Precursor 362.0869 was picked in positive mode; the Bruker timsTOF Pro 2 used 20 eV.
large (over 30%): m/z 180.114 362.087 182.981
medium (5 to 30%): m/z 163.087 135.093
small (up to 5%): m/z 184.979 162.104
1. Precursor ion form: [M+H]+
2. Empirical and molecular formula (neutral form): C17H20BrN3O
3. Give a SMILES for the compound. CC(NC(=O)Cc1n[nH]c2c1CCCC2)c1ccccc1Br
4. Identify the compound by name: N-[1-(2-bromophenyl)ethyl]-2-(4,5,6,7-tetrahydro-1H-indazol-3-yl)acetamide
